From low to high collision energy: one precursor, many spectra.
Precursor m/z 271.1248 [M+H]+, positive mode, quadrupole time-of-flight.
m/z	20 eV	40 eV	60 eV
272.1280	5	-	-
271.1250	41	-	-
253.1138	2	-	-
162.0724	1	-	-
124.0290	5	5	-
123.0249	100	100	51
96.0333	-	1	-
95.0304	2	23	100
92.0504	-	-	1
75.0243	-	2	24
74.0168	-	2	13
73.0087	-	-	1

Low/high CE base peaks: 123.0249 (C7H4FO+) / 95.0304 (C6H4F+).
FRAGMENTS	123.0249 C7H4FO+, 95.0304 C6H4F+
FORMULA	C16H15FN2O
SMILES	O=C(c1ccccc1F)N(Cc1ccccn1)C1CC1
